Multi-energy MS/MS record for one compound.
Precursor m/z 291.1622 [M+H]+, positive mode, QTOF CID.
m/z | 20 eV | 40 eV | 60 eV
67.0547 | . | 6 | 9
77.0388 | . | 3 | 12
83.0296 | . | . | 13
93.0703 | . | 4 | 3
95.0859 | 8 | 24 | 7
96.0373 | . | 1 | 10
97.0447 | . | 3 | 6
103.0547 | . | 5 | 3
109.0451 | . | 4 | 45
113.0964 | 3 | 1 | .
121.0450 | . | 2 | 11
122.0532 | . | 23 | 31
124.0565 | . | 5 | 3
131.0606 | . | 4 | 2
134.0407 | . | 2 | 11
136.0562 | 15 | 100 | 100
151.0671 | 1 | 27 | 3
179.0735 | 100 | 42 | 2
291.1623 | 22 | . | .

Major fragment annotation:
179.0735 C8H8FN4+, 109.0451 C7H6F+, 95.0859 C7H11+, 77.0388 C6H5+
Empirical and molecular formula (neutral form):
C15H19FN4O
Enter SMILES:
Cc1cc(-c2nnn(CC3(O)CCCCC3)n2)ccc1F
